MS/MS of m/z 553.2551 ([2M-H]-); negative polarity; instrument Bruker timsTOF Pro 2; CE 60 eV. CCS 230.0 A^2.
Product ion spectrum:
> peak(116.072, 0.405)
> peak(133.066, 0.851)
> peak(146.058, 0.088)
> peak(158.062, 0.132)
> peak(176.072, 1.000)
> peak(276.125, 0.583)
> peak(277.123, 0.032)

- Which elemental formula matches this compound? C15H19NO4
- PRECURSOR_FORMULA: C30H37N2O8-
- Give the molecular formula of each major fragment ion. 276.125 C15H18NO4-, 176.072 C10H10NO2-, 133.066 C9H9O-
- Identify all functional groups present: carboxylic acid; amide; benzene ring
- Elucidated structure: O=C(O)C(C)C(C)NC(=O)C1COc2ccccc2C1
